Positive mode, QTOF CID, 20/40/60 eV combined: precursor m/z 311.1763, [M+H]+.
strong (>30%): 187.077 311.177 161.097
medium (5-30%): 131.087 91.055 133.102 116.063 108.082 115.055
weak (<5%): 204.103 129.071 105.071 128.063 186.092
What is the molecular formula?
C19H22N2O2
Proper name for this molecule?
N-[(1S,3R)-3-(cyanomethyl)cyclopentyl]-3,4,7-trimethyl-1-benzofuran-2-carboxamide
SMILES:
Cc1ccc(C)c2c(C)c(C(=O)NC3CCC(CC#N)C3)oc12
